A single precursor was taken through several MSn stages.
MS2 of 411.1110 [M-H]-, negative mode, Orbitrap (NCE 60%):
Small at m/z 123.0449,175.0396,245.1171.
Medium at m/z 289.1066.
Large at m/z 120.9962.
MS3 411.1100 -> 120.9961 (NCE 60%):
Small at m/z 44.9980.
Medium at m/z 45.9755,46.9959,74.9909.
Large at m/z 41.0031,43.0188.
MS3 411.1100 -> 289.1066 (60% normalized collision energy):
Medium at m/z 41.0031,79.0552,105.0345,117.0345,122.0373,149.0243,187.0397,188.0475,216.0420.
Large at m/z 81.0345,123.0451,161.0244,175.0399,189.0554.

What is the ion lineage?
C19H23O8S- -(C16H18O5)-> C3H5O3S-
C19H23O8S- -(C3H6O3S)-> C16H17O5-
Deduce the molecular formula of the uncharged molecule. C19H24O8S. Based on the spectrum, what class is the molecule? Phenylpropanoids and polyketides / Macrolides and analogues. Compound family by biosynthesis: Polyketides / Macrolides / Zearalenones. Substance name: Sumalarin C. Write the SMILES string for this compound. CC1CCCC(SCC(O)C(=O)O)CC(=O)c2c(O)cc(O)cc2CC(=O)O1. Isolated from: Penicillium sumatraense.
